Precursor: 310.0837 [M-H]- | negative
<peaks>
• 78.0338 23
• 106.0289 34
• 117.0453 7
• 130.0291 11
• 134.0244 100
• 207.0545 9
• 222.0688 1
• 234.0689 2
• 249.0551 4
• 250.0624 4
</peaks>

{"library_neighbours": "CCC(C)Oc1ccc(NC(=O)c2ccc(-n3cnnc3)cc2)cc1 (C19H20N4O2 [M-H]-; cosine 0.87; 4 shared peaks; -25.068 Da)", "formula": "C16H13N3O4", "smiles": "COc1ccc(NC(=O)c2cn3ccccc3n2)c(C(=O)O)c1", "instrument": "Bruker timsTOF Pro 2", "collision_energy": "60 eV", "ccs": "265.9"}
